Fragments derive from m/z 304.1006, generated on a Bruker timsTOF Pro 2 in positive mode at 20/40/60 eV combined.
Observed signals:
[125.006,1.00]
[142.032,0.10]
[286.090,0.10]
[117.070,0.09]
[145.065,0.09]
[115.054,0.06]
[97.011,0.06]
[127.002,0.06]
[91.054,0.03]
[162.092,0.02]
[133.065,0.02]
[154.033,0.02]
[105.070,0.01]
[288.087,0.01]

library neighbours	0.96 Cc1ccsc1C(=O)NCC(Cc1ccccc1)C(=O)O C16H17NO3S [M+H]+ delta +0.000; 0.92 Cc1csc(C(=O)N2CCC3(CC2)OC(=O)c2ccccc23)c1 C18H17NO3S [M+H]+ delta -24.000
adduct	[M+H]+
formula	C16H17NO3S
diagnostic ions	91.054 = benzyl/tropylium
smiles	Cc1ccc(C(=O)NCC(Cc2ccccc2)C(=O)O)s1
name	2-benzyl-3-[(5-methylthiophen-2-yl)formamido]propanoic acid
